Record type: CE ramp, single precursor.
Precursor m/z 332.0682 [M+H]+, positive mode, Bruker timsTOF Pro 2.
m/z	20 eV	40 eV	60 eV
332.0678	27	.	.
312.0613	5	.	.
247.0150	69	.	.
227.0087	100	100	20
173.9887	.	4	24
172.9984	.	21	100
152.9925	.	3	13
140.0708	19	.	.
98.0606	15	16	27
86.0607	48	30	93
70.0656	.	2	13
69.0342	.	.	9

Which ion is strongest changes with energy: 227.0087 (C9H5F2N2OS+) at the low end, 172.9984 (C6H3F2N2S+) at the high end.
- Which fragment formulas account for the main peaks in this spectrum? 247.0150 C9H6F3N2OS+, 227.0087 C9H5F2N2OS+, 173.9887 C8H2N2OS+, 172.9984 C6H3F2N2S+, 98.0606 C5H8NO+, 86.0607 C4H8NO+, 70.0656 C4H8N+
- So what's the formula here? C13H12F3N3O2S
- Structure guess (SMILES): O=C1CCCN1CCc1nc(-c2cscc2C(F)(F)F)no1
